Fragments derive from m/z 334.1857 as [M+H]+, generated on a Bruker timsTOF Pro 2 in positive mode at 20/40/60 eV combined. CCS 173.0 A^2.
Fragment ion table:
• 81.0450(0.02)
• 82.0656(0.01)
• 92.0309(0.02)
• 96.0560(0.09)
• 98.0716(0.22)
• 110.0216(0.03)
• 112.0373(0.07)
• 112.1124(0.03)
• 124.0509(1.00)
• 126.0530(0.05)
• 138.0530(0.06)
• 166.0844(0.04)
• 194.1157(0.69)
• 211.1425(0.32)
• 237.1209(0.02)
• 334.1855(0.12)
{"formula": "C14H22F3N5O", "smiles": "Cn1ccc(NC(=O)NCCC2CCN(CC(F)(F)F)CC2)n1"}
